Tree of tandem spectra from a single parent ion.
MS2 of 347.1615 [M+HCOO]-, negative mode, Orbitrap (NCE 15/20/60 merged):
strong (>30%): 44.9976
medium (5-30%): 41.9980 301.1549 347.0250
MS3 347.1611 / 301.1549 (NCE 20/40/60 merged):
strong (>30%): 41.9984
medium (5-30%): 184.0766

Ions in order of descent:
C18H23N2O5-, minus CH2O2 gives C17H21N2O3-
Question: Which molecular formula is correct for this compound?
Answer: C17H22N2O3
Question: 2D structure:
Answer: CC1(O)CC(NC(=O)OC(C)(C)C)(c2ccc(C#N)cc2)C1
